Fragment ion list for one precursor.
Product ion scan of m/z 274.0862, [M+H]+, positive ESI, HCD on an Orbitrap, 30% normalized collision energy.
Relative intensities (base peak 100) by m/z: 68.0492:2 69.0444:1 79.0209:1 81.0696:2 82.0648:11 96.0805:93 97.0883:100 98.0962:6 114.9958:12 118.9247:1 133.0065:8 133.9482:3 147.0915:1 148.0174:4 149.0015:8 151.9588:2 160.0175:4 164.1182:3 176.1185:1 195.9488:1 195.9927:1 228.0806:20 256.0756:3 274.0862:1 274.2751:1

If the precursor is [M+H]+, then M = 274.0862 - 1.0073 = 273.0789 Da.
Only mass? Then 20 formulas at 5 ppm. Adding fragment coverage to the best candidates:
C10H12F5NO2 +0.4 ppm, 91%
C10H15N3O4S +2.2 ppm, 98%
C8H17FNO6P +4.3 ppm, 96%
Since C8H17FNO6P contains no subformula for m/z 69.0444, and C10H15N3O4S yields C3H5N2+, the latter is preferred.
Result: C10H15N3O4S explains the most MS/MS signal at +2.2 ppm, RDBE 5.
With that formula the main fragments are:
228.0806 C9H14N3O2S+, loss of formic acid (or H2O + CO) (CH2O2)
114.9958 C3H3N2OS+, loss of C7H13NO3
97.0883 C6H11N+, loss of C4H5N2O4S
96.0805 C6H10N+, loss of C4H6N2O4S
82.0648 C5H8N+, loss of C5H8N2O4S
Substructures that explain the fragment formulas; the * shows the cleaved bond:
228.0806 *C1(CC)CCN(S(=O)(=O)c2cnc[nH]2)C1
97.0883 *N1CCC(*)(CC)C1
96.0805 *N1CCC(*)(CC)C1
Conclusion: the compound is CCC1(C(=O)O)CCN(S(=O)(=O)c2cnc[nH]2)C1, formula C10H15N3O4S.
